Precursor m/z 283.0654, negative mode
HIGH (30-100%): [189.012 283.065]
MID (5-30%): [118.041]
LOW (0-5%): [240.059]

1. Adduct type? [M-H]-
2. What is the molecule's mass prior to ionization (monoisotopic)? 284.0732
3. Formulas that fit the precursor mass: C14H12N4OS (-1.8 ppm), C11H10F2N4O3 (+2.0 ppm), C16H13ClN2O (+3.6 ppm), C11H18F2O2S2 (+3.7 ppm), C15H13N2O2P (+4.3 ppm); 18 CHNOPSFCl formulas within 5 ppm
4. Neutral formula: C14H12N4OS
5. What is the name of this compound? Nolatrexed
6. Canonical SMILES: Cc1ccc2[nH]c(N)nc(=O)c2c1Sc1ccncc1
7. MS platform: Orbitrap ID-X
8. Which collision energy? 20% (normalized)
